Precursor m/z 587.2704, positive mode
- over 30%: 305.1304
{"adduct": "[2M+Na]+", "formula": "C14H22N2O2S", "instrument": "Bruker timsTOF Pro 2", "collision_energy": "20/40/60 eV combined", "ccs": "245.1"}
